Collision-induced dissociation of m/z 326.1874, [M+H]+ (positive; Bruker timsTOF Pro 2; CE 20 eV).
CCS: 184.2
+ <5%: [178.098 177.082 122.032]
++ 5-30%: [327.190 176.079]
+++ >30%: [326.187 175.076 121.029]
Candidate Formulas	C16H24FN3O3 (-0.1 ppm), C19H23N3O2 (+3.4 ppm), C24H23N (-9.0 ppm); 26 CHNOPSFCl formulas within 10 ppm
Formula	C19H23N3O2
Groups	amide; benzene ring; piperidine; pyrazole
Smiles	O=C(c1ccc(OCC2CC2)cc1)N1CCCC(c2ccn[nH]2)C1
Name	1-[4-(cyclopropylmethoxy)benzoyl]-3-(1H-pyrazol-5-yl)piperidine
